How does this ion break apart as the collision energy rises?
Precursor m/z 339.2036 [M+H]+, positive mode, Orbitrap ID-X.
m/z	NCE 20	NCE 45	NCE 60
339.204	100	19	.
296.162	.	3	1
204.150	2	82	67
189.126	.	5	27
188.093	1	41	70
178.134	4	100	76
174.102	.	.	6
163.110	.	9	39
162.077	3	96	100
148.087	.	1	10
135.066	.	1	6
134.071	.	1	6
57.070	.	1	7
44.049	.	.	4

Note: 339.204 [C17H23N8+] is the top peak at low CE, replaced by 162.077 [C7H8N5+] once the energy is high.
FRAGMENTS	204.150 C12H18N3+, 189.126 C11H15N3+, 188.093 C9H10N5+, 178.134 C10H16N3+, 163.110 C9H13N3+, 162.077 C7H8N5+
FORMULA	C17H22N8
SMILES	CC(C)(C)c1ccc(N2CCN(c3ncnc4[nH]ncc34)CC2)nn1
